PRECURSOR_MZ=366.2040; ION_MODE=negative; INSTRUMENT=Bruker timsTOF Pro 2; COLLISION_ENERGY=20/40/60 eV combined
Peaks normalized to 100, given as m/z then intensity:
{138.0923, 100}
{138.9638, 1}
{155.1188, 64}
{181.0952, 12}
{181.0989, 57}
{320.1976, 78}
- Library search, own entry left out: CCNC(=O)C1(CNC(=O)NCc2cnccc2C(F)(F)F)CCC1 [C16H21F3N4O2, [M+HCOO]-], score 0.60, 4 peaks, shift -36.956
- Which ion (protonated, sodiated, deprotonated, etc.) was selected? [M+HCOO]-
- Neutral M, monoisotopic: 321.2052
- Which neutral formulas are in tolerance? C17H27N3O3 (+1.7 ppm), C11H28N7O2P (+4.9 ppm), C17H30ClF2N (+7.2 ppm); 15 CHNOPSFCl formulas within 10 ppm
- So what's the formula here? C17H27N3O3
- Elemental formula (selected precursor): C18H28N3O5-
- Which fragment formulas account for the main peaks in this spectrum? 320.1976 C17H26N3O3-, 181.0989 C9H13N2O2-, 155.1188 C8H15N2O-, 138.0923 C8H12NO-
- Losses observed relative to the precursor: CH2O2 (formic acid from the adduct) to 320.1976
- Index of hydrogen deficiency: 6
- Contained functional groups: amide; urea; furan
- Structure, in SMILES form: Cc1cc(C(C)NC(=O)NCCC(=O)NC2CCCC2)c(C)o1
